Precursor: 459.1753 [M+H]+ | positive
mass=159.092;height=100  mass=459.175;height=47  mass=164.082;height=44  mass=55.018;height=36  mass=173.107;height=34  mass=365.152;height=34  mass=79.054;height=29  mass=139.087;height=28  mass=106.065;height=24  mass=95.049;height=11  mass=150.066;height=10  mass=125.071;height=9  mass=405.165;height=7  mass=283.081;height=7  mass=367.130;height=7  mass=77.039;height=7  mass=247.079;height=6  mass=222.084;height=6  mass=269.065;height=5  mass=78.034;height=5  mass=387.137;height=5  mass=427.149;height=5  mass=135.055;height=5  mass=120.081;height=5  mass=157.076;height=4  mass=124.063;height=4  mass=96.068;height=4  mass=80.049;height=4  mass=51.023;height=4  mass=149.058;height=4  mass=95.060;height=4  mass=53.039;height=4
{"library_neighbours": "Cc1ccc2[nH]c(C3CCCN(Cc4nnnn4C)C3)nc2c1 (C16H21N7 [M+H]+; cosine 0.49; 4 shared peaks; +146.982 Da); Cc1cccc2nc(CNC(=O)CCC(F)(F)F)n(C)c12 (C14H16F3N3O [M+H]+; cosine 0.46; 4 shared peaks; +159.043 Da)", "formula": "C22H21F3N6O2", "diagnostic_ions": "77.039 = phenyl", "rdbe": "14", "smiles": "FC(F)(F)c1cnc(Nc2cc(OC)ncc2C)nc1Nc1ccc(C)cc1NC(=O)C=C", "instrument": "Orbitrap ID-X, MSn scans merged into one pseudo-MS2", "collision_energy": "stepped or merged NCE 20/40/45/60"}
